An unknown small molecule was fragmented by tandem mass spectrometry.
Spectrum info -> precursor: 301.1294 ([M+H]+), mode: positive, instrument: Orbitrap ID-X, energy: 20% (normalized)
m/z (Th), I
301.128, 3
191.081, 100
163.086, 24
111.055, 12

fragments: 191.081 C10H11N2O2+, 163.086 C9H11N2O+, 111.055 C5H7N2O+
formula: C15H16N4O3
groups: amide, phenol, pyridine
smiles: C(C)(C(=O)Nc1ncccc1O)n1nc2c(cc1=O)CCC2
